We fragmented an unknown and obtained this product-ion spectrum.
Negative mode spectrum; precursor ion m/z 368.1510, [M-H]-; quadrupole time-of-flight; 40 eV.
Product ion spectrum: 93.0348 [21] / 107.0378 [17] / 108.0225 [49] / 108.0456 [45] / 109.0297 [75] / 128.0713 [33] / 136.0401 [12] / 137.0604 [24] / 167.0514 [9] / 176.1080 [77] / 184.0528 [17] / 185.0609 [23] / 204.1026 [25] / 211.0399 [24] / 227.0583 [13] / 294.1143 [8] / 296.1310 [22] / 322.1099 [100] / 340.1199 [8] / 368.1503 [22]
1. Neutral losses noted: C2H6O (ethanol) to 322.1099
2. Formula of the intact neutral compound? C21H23NO5
3. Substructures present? carboxylic acid; amide; benzene ring; piperidine
4. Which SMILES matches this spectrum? CCOc1ccccc1Oc1ccccc1C(=O)N1CCC(C(=O)O)CC1
